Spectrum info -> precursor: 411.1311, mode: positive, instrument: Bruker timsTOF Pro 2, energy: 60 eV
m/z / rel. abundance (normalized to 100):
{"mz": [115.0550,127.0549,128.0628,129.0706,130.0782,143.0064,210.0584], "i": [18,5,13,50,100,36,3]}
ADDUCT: [M+H]+
FORMULA: C20H24ClFN2O2S
FRAGMENTS: 130.0782 C10H10+
RDBE: 9
GROUPS: secondary amine; sulfonamide; benzene ring; aryl fluoride; aryl chloride
SMILES: CC(C)(CNC1CCCc2ccc(S(N)(=O)=O)cc21)c1cccc(Cl)c1F
